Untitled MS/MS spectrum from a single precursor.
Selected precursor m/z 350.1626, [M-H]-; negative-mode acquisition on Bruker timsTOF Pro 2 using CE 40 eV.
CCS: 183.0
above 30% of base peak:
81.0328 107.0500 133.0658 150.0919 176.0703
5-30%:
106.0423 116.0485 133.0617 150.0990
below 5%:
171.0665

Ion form [M-H]-; neutral M computed as 350.1626 + 1.0073 = 351.1699.
40 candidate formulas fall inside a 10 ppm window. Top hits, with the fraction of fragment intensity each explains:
C19H21N5O2 +1.0 ppm, 100%
C16H22FN5O3 -2.3 ppm, 100%
C17H26N3O3P -3.7 ppm, 100%
C12H26N5O5P +7.7 ppm, 100%
Equal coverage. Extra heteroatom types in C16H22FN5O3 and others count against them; C19H21N5O2 stands (+1.0 ppm, RDBE 12).
The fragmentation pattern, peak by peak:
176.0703 C10H10NO2-, loss of C9H10N4
150.0919 C9H12NO-, loss of C10H8N4O
133.0658 C9H9O-, loss of C10H11N5O
107.0500 C7H7O-, loss of C12H13N5O
106.0423 C5H4N3-, loss of C14H16N2O2
Assign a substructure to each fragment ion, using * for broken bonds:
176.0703 *C(=O)NC(C)Cc1cccc(O)c1
150.0919 *NC(C)Cc1cccc(O)c1
133.0658 *C(C)Cc1cccc(O)c1
107.0500 *Cc1cccc(O)c1
The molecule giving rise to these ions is CC(Cc1cccc(O)c1)NC(=O)Nc1ccn(Cc2ccccn2)n1 (C19H21N5O2).
